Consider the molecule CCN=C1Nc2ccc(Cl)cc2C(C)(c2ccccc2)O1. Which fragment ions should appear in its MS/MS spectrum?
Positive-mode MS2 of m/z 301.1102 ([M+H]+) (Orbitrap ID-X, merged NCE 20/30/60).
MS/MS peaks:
big peaks [30-100%]: 230.0733 [C14H13ClN+] / 117.0572 [C8H7N+] / 152.0262 [C8H7ClN+]. mid-size peaks [5-30%]: 103.0541 [C8H7+] / 301.1107 [C17H18ClN2O+] / 128.0262 [C6H7ClN+]. small peaks [0-5%]: 46.0652 [C2H8N+] / 195.1045 [C14H13N+] / 194.0967 [C14H12N+] / 44.0131 [CH2NO+] / 180.0811 [C13H10N+] / 256.0525 [C15H11ClNO+] / 72.0444 [C3H6NO+].
